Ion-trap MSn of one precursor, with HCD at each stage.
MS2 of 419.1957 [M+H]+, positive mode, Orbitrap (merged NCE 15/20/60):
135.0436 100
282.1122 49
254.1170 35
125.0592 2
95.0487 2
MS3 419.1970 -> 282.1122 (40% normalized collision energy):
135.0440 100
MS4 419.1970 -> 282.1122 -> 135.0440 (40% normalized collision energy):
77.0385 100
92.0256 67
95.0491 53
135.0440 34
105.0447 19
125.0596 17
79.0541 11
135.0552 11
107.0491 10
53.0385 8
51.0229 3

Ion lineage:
C25H27N2O4+ -(C8H11NO)-> C17H16NO3+ -(C9H9NO)-> C8H7O2+
{"formula": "C25H26N2O4", "smiles": "c1(NC(=O)C(Cc2ccccc2)NC(=O)c2ccc(OC)cc2)ccc(OCC)cc1"}
